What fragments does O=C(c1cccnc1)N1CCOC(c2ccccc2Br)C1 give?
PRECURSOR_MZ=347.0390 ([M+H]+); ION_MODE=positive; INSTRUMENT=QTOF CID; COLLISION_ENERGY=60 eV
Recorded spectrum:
77.039	26
78.034	141
79.041	153
80.050	670
89.039	28
91.053	37
93.058	32
104.050	75
104.062	54
108.045	999
117.057	37
130.065	41
168.080	32
168.965	152
182.945	33
182.981	30
CCS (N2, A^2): 173.0
